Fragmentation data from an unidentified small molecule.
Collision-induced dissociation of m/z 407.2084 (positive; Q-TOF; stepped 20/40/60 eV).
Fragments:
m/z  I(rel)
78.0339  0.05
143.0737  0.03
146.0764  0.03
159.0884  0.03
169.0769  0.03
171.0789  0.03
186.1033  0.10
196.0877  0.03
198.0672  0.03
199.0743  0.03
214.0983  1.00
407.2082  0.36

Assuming [M+H]+, what neutral mass results? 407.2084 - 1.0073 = 406.2011 Da.
Exam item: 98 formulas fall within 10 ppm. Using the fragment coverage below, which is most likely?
C16H26N10OS -0.1 ppm, 100%
C20H27FN4O4 -1.3 ppm, 98%
C23H26N4O3 +1.6 ppm, 98%
C18H27ClN8O +3.7 ppm, 98%
Tied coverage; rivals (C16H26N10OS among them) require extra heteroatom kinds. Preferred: C23H26N4O3, +1.6 ppm, RDBE 13.
Given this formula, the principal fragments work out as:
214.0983 C12H12N3O+, loss of C11H15NO2
196.0877 C12H10N3+, loss of C11H17NO3
186.1033 C11H12N3+, loss of C12H15NO3
169.0769 C11H9N2+, loss of C12H18N2O3
143.0737 C10H9N+, loss of C13H18N3O3
78.0339 C5H4N+, loss of C18H23N3O3
Taken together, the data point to C1Cc2cc(OC)c(OC)cc2CN1C(=O)c1cnn(-c2ccccn2)c1C(C)C (C23H26N4O3).
